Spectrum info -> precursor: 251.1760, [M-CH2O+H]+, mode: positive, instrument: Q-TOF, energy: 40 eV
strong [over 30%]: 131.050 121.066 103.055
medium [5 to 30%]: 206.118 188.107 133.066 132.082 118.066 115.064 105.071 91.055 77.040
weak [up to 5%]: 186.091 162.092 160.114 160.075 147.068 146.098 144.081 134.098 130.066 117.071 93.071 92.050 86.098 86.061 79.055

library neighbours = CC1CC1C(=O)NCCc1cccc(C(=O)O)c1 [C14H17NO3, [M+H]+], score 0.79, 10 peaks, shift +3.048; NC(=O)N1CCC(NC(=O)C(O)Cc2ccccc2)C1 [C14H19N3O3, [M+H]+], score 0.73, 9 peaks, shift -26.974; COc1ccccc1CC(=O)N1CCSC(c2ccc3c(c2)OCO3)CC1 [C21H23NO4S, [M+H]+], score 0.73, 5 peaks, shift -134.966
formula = C15H24N2O3
fragments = 206.118 C12H16NO2+, 131.050 C9H7O+, 121.066 C8H9O+, 118.066 C8H8N+, 115.064 C5H9NO2+, 103.055 C8H7+, 91.055 C7H7+, 77.040 C6H5+
groups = amide; tertiary amine; morpholine; furan
smiles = CCCNC(=O)CN1CCOCC1c1ccc(CC)o1
name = 2-[3-(5-ethylfuran-2-yl)morpholin-4-yl]-N-propylacetamide
